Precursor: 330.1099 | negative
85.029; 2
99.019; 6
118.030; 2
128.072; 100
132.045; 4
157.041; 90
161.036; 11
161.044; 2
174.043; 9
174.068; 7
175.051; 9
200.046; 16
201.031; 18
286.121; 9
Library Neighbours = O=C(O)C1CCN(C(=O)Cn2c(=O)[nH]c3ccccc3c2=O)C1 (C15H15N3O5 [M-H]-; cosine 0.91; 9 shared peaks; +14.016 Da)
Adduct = [M-H]-
Candidate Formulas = C16H17N3O5 (+1.1 ppm), C14H22FN3OS2 (-5.0 ppm), C10H26N3O3PS2 (+5.6 ppm), C20H17N3S (+8.6 ppm); 59 CHNOPSFCl formulas within 10 ppm
Formula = C16H17N3O5
Precursor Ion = C16H16N3O5-
Smiles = CC1(C(=O)O)CCN(C(=O)Cn2c(=O)[nH]c3ccccc3c2=O)C1
Instrument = Bruker timsTOF Pro 2
Collision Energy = 40 eV
Ccs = 177.6
